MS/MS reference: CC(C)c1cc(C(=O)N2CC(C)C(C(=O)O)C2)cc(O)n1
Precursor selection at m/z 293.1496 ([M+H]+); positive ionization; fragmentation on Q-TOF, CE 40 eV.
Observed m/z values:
mz,intensity,formula
67.0543,13,C5H7+
77.0387,13,C6H5+
91.0544,32,
93.0701,42,
108.0808,18,C7H10N+
118.0653,23,C8H8N+
119.0495,14,C8H7O+
123.0681,21,C7H9NO+
128.0707,21,C6H10NO2+
136.0760,65,C8H10NO+
138.0914,21,C8H12NO+
146.0603,22,C9H8NO+
164.0711,100,C9H10NO2+
277.1186,24,C14H17N2O4+
278.1261,17,C14H18N2O4+
293.1502,46,C15H21N2O4+
